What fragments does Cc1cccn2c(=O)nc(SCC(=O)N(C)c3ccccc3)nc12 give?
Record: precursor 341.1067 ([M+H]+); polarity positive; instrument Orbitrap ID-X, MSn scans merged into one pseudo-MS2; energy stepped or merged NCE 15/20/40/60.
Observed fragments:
**+++ (over 30%)** 206.038 [C9H8N3OS+],234.033 [C10H8N3O2S+]
**++ (5 to 30%)** 56.013 [C2H2NO+],110.060,146.071
**+ (up to 5%)** 65.039,85.969,341.107 [C17H17N4O2S+]
